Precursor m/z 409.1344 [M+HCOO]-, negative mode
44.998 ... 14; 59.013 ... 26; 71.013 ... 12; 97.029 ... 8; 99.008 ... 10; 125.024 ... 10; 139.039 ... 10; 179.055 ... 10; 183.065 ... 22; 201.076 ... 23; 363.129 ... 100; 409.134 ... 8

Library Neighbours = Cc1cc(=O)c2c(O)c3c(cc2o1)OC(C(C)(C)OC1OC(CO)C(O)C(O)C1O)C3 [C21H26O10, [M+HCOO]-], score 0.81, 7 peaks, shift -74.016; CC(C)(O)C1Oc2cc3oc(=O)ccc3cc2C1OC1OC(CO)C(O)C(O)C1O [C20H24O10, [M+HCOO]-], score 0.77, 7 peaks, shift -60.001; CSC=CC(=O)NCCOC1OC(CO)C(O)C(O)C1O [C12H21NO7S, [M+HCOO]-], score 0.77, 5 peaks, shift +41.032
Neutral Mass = 364.1369
Candidate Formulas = C9H25FN6O4S2 (-0.2 ppm), C15H24O10 (-2.1 ppm), C10H18F2N10OS (+2.2 ppm); 49 CHNOPSFCl formulas within 5 ppm
Formula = C15H24O10
Np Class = Terpenoids / Monoterpenoids / Iridoids monoterpenoids
Smiles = CC1(O)CC(O)C2(O)C=COC(OC3OC(CO)C(O)C(O)C3O)C12
Name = Harpagide
Instrument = Orbitrap ID-X
Collision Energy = stepped or merged NCE 15/20/60
